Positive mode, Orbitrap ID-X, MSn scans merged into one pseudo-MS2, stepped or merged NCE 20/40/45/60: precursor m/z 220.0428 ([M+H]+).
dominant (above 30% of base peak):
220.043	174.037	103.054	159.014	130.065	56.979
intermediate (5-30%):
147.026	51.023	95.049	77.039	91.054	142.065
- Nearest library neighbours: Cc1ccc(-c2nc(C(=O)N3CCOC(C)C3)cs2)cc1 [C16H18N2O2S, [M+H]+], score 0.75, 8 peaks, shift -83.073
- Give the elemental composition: C11H9NO2S
- PRECURSOR_FORMULA: C11H10NO2S+
- Top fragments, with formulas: 174.037 C10H8NS+; 159.014 C9H5NS+; 91.054 C7H7+; 77.039 C6H5+
- List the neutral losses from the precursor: CH2O2 (formic acid (or H2O + CO)) to 174.037
- In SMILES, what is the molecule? Cc1ccc(-c2nc(C(=O)O)cs2)cc1
